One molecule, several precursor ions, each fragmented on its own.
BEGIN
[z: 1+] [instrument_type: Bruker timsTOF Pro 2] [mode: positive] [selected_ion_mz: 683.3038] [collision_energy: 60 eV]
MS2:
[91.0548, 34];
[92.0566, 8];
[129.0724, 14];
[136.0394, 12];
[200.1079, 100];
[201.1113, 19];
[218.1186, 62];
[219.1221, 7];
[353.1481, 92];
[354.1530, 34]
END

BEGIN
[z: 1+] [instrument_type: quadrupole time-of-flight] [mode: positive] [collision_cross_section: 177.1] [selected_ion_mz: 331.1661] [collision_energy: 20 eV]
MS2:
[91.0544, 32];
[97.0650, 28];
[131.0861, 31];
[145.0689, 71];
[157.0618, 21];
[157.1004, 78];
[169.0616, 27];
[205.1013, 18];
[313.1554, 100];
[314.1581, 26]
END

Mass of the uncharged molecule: 330.1573 from 683.3038 as [2M+Na]+; 330.1588 from 331.1661 as [M+H]+.
Identify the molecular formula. C18H22N2O4. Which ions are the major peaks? from the [2M+Na]+ precursor, 91.0548 C7H7+. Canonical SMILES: COCc1cc(C(=O)N2CCCC2(CO)Cc2ccccc2)no1. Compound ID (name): {2-benzyl-1-[5-(methoxymethyl)-1,2-oxazole-3-carbonyl]pyrrolidin-2-yl}methanol.
